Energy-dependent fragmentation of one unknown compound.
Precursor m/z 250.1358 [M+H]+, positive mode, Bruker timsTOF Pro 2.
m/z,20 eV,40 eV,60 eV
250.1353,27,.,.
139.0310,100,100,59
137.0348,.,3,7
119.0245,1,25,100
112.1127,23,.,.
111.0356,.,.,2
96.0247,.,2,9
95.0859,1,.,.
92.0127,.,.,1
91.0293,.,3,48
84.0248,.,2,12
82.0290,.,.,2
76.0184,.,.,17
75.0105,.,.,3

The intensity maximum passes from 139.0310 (C6H4FN2O+) at low energy to 119.0245 (C6H3N2O+) at high energy.
Elemental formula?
C13H16FN3O
What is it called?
3-cyclobutyl-N-(6-fluoropyridin-3-yl)azetidine-1-carboxamide
Output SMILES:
O=C(Nc1ccc(F)nc1)N1CC(C2CCC2)C1
